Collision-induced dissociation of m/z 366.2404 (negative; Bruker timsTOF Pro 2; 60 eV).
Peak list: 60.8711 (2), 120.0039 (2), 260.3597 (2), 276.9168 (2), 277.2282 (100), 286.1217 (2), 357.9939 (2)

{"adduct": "[M+HCOO]-", "neutral_mass": "321.2416", "precursor_ion": "C19H32N3O4-", "fragments": "277.2282 C17H29N2O-", "formula": "C18H31N3O2", "groups": "amide, urea, piperidine", "smiles": "NC(=O)N1CCC(C(=O)NC2CCC3(CCCCC3)CC2)CC1"}
